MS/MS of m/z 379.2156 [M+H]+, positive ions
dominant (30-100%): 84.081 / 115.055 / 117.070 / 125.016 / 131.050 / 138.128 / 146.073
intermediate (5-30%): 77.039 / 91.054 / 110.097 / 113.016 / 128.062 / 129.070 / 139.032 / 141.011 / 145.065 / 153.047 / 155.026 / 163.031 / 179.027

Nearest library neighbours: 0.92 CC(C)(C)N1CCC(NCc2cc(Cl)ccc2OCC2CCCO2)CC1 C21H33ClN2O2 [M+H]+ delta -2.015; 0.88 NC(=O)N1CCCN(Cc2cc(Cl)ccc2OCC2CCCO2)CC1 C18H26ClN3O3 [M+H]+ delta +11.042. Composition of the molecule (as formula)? C21H31ClN2O2. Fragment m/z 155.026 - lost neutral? C13H24N2O. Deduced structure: Clc1ccc(OCC2CCCO2)c(CNC2CCN(CC3CC3)CC2)c1. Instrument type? Bruker timsTOF Pro 2. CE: 60 eV. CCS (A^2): 189.0.
